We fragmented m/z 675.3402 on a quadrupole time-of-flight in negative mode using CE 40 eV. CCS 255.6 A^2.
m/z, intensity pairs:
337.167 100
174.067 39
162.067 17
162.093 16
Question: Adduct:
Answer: [2M-H]-
Question: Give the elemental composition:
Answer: C19H22N4O2
Question: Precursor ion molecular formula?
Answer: C38H43N8O4-
Question: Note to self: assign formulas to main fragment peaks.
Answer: 337.167 C19H21N4O2-, 174.067 C9H8N3O-, 162.093 C10H12NO-, 162.067 C8H8N3O-
Question: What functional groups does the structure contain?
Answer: amide, benzene ring, pyrazole, pyrimidine
Question: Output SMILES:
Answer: Cc1nc2cc(=O)[nH]n2c(C)c1CNC(=O)C(C)Cc1ccccc1
